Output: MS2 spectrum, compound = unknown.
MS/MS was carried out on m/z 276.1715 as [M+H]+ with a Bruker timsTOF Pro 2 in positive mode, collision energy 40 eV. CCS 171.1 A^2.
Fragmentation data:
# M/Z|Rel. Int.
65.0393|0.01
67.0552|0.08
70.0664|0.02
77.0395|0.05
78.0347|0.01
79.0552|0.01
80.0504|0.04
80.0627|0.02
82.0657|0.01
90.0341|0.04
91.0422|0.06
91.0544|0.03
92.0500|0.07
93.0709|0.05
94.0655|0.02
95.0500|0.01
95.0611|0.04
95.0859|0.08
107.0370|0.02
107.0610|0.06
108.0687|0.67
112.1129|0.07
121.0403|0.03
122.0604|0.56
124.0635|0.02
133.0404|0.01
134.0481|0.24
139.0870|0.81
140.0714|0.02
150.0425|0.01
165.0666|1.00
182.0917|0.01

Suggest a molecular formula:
C15H21N3O2
Q: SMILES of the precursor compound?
COCc1ccnc(NC(=O)NCC2(C3CC3)CC2)c1
Identify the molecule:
3-({[1,1'-bi(cyclopropane)]-1-yl}methyl)-1-[4-(methoxymethyl)pyridin-2-yl]urea
